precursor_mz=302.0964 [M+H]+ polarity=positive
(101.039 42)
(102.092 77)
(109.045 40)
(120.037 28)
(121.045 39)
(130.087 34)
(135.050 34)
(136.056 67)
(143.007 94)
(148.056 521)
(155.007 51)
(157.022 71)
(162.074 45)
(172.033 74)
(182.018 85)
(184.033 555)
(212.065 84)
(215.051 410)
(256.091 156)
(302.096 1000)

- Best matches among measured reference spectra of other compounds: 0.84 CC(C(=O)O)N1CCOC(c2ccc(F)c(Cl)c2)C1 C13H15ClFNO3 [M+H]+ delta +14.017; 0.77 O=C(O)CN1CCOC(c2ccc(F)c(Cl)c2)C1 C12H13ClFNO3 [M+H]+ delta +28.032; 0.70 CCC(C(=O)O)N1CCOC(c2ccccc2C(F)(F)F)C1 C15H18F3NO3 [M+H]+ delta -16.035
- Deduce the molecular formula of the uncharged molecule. C14H17ClFNO3
- SMILES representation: CCC(C(=O)O)N1CCOC(c2ccc(F)cc2Cl)C1
- MS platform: Bruker timsTOF Pro 2
- Which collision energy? 20/40/60 eV combined
- CCS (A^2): 166.0
